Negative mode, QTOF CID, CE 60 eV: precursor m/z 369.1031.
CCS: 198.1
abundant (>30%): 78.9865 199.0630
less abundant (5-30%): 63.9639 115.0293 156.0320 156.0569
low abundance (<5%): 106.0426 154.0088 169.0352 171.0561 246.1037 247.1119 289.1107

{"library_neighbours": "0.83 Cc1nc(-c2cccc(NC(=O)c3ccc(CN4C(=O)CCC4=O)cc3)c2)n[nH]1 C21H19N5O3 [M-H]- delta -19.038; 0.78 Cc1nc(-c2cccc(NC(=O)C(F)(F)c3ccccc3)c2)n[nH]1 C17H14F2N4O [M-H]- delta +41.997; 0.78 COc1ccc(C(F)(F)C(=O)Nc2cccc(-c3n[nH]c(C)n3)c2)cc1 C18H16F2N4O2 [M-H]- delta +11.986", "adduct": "[M-H]-", "candidate_formulas": "C18H18N4O3S (+1.1 ppm), C7H19Cl2F3N10 (-5.3 ppm), C11H23N4O6PS (+7.5 ppm); 124 CHNOPSFCl formulas within 10 ppm", "formula": "C18H18N4O3S", "fragments": "289.1107 C17H13N4O-; 199.0630 C10H7N4O-; 156.0569 C9H6N3-; 78.9865 CH3O2S-; 63.9639 O2S-", "smiles": "Cc1nc(-c2cccc(NC(=O)c3cc(S(C)(=O)=O)ccc3C)c2)n[nH]1"}
